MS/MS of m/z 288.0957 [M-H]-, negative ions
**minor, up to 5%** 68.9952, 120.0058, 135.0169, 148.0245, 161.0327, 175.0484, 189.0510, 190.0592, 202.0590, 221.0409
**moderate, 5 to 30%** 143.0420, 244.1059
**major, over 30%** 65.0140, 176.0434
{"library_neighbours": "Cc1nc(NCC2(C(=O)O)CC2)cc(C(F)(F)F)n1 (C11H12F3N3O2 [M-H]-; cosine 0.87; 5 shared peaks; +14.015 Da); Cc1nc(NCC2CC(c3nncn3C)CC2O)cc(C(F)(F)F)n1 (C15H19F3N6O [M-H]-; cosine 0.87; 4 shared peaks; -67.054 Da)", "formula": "C12H14F3N3O2", "fragments": "244.1059 C11H13F3N3-; 176.0434 C6H5F3N3-; 143.0420 C6H5F2N2-", "groups": "carboxylic acid; piperidine; pyrimidine; trifluoromethyl", "smiles": "Cc1nc(N2CCCC(C(=O)O)C2)cc(C(F)(F)F)n1", "instrument": "Orbitrap ID-X", "collision_energy": "60% (normalized)"}
